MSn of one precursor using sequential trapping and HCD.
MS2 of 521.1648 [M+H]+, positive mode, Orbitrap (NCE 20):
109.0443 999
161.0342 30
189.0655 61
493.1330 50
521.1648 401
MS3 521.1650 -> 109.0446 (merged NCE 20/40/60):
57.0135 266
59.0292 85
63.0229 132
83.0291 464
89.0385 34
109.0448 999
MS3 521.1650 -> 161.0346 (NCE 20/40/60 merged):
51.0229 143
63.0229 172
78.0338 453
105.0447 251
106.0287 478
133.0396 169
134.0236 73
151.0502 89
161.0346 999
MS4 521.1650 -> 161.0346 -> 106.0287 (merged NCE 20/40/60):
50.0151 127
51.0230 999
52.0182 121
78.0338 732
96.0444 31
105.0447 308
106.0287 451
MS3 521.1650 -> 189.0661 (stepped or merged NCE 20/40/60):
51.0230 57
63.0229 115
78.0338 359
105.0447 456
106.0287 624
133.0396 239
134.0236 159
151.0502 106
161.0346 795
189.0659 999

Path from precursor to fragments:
C27H26FN4O4S+ -(C20H20N4O4S)-> C7H6F+
{"formula": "C27H25FN4O4S", "smiles": "CCOC(=O)c1ccc(-n2cc(Cc3cnc(OCC)nc3)c(=O)nc2SCc2ccc(F)cc2)cc1"}
